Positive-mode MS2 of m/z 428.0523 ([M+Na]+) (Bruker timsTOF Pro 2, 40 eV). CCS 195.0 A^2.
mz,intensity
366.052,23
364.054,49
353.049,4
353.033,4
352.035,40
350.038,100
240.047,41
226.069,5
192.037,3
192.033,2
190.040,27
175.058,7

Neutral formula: C20H20ClNO2S2. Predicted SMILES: CCN(Cc1cccc(Cl)c1)C(=O)c1sc2ccccc2c1CS(C)=O.
